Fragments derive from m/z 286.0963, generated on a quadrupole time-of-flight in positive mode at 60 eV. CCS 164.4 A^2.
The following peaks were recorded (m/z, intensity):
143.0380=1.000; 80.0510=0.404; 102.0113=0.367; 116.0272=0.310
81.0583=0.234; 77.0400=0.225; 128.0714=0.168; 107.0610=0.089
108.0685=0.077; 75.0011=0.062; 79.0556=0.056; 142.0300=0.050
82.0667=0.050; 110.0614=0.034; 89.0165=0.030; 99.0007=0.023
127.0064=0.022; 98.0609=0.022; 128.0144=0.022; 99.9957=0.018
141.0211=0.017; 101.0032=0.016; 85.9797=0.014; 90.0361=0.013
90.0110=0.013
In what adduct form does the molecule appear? [M+H]+. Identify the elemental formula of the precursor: C12H17ClN3O3+. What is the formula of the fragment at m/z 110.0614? C6H8NO+. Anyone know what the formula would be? C12H16ClN3O3. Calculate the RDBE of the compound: 6. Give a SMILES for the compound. C1CN(C(=O)Cn2nc(C)c(Cl)c2C)CC1C(=O)O. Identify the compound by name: 1-[2-(4-chloro-3,5-dimethyl-1H-pyrazol-1-yl)acetyl]pyrrolidine-3-carboxylic acid.
